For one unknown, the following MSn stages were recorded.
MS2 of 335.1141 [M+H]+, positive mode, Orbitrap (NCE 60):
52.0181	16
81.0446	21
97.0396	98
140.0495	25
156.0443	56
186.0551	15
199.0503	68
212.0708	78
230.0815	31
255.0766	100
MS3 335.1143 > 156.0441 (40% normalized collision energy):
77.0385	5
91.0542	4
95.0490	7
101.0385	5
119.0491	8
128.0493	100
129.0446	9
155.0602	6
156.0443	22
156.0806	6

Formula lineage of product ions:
C18H15N4O3+ -(C8H9N3O2)-> C10H6NO+
{"formula": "C18H14N4O3", "smiles": "C(=O)(Nc1cccc(-c2ccc3c(c2)OCCO3)n1)c1cnccn1"}
